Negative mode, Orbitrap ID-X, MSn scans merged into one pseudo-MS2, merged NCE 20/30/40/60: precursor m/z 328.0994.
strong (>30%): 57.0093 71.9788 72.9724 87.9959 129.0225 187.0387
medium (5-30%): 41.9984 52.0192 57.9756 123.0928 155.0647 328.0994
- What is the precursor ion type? [M-H]-
- Neutral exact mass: 329.1077
- Give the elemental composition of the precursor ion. C13H19ClN5OS-
- Annotated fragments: 187.0387 C6H8ClN4O-; 155.0647 C7H11N2S-; 129.0225 C5H6ClN2-; 71.9788 CN2S-; 57.9756 CNS-; 57.0093 CHN2O-; 41.9984 CNO-
- The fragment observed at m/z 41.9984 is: CNO-
- For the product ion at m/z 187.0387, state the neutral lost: C7H11NS
- List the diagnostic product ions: 41.9984 = cyanate
- Molecular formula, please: C13H20ClN5OS
- Number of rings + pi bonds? 6
- List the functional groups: amide, pyrazole, aryl chloride
- Enter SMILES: c1(C(=O)NNC(=S)NC2CCCCC2)c(Cl)c(C)nn1C
- So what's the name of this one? 2-[(4-chloro-1,3-dimethyl-1H-pyrazol-5-yl)carbonyl]-N-cyclohexylhydrazinecarbothioamide
